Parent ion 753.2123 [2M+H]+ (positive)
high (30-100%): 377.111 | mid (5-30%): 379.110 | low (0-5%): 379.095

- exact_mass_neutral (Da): 376.1028
- Neutral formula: C17H20N4O2S2
- MS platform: Bruker timsTOF Pro 2
- Energy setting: 20 eV
- CCS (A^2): 260.8
